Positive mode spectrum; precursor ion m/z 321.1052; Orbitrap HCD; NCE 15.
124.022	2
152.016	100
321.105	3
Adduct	[M+H]+
Candidate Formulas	C11H20N4O3S2 (+0.8 ppm), C19H16N2OS (-1.3 ppm), C11H18ClFN6S (-2.2 ppm), C15H19ClF2O3 (-3.6 ppm); 32 CHNOPSFCl formulas within 5 ppm
Formula	C19H16N2OS
Name	N,N-diphenyl-2-(2-pyridinylsulfanyl)acetamide
Smiles	c1cccc(N(C(=O)CSc2ccccn2)c2ccccc2)c1
